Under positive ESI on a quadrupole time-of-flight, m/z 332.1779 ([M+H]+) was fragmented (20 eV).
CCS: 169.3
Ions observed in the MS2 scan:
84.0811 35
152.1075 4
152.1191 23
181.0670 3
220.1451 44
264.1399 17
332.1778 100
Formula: C18H22FN3O2
Rdbe: 9
Smiles: O=C(CCCOc1cccc(F)c1)N1CCCC(n2cccn2)C1
Name: 4-(3-fluorophenoxy)-1-[3-(1H-pyrazol-1-yl)piperidin-1-yl]butan-1-one
